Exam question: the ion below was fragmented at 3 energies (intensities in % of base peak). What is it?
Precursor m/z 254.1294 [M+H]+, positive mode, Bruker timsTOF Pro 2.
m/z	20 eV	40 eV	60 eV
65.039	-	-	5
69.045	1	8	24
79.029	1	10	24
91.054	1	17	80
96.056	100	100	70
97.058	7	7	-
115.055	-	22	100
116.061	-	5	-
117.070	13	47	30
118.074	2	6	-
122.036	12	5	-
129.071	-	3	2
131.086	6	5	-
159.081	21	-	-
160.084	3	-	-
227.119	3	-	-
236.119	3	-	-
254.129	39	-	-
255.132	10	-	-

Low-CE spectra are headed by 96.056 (C4H6N3+); high-CE spectra are headed by 115.055 (C9H7+).
FRAGMENTS: 159.081 C11H11O+; 122.036 C5H4N3O+; 117.070 C9H9+; 115.055 C9H7+; 96.056 C4H6N3+; 91.054 C7H7+; 79.029 C4H3N2+
FORMULA: C15H15N3O
SMILES: C=CC(CC(=O)Nc1cnccn1)c1ccccc1
NAME: 3-phenyl-N-(pyrazin-2-yl)pent-4-enamide
